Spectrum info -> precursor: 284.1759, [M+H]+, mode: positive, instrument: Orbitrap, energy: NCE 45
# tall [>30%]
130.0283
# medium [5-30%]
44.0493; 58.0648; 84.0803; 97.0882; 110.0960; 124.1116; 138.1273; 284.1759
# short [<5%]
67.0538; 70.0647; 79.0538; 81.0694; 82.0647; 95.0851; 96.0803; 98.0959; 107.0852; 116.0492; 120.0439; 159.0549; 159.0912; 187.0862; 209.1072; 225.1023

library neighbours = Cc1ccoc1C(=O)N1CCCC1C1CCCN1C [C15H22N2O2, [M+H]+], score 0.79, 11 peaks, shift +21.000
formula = C17H21N3O
fragments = 130.0283 C8H4NO+, 110.0960 C7H12N+, 84.0803 C5H10N+, 58.0648 C3H8N+, 44.0493 C2H6N+
rdbe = 9
smiles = C1CCN(C)C2CCN(C(=O)c3cccc(C#N)c3)CC12
